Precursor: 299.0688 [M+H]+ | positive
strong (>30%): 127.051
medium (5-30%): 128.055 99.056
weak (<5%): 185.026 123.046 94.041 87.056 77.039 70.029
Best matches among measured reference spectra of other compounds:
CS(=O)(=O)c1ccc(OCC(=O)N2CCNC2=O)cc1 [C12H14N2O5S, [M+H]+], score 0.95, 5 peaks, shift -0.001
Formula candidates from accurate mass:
C13H15FN2OS2 (+1.8 ppm), C10H16F2N2O2S2 (-2.0 ppm), C12H14N2O5S (-2.7 ppm), C16H6N6O (+4.1 ppm), C9H13ClF2N4O3 (-9.7 ppm); 63 CHNOPSFCl formulas within 10 ppm
Formula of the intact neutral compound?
C12H14N2O5S
For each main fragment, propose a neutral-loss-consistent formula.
127.051 C5H7N2O2+, 99.056 C4H7N2O+, 70.029 C3H4NO+
Predicted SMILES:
CS(=O)(=O)c1cccc(OCC(=O)N2CCNC2=O)c1
MS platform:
Bruker timsTOF Pro 2
Which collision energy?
stepped 20/40/60 eV
Collision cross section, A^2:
159.6
